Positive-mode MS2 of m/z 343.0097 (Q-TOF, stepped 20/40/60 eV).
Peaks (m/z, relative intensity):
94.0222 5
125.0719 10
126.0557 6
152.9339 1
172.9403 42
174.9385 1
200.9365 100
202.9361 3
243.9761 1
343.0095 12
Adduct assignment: [M+H]+. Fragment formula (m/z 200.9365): C7H3BrFO+. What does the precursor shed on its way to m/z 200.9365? C6H10N2O2. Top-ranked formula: C13H12BrFN2O3. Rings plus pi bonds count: 8. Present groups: amide, imide, benzene ring, aryl fluoride, aryl bromide. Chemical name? 4-bromo-N-[2-(2,5-dioxopyrrolidin-1-yl)ethyl]-3-fluorobenzamide. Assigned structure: O=C(NCCN1C(=O)CCC1=O)c1ccc(Br)c(F)c1.
